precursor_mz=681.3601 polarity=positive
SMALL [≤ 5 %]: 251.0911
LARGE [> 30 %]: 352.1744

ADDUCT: [2M+Na]+
FORMULA: C17H23N5O2
PRECURSOR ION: C34H46N10NaO4+
GROUPS: amide; piperidine; pyrimidine
SMILES: CCc1nnc(C2CCCN(C(=O)c3cnc(C)nc3C)C2C)o1
INSTRUMENT: Bruker timsTOF Pro 2
COLLISION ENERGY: 60 eV
CCS: 244.7
